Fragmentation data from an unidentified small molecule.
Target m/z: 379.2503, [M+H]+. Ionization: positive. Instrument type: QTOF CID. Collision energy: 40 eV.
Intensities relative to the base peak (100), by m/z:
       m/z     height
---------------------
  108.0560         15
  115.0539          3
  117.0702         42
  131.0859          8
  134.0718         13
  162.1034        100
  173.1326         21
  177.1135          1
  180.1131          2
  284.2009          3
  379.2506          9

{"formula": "C23H30N4O", "groups": "amide; aniline nitrogen; benzene ring; piperidine; pyrimidine", "smiles": "CC(C)(C)c1ccc(C2(C(=O)NC3CCCN(c4ncccn4)C3)CC2)cc1"}
